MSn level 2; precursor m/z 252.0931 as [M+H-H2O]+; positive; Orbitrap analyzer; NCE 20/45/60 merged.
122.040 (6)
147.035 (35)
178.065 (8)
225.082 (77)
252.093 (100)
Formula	C15H12FN3O
Smiles	NC1N=C(c2ccccc2)c2cccc(F)c2NC1=O
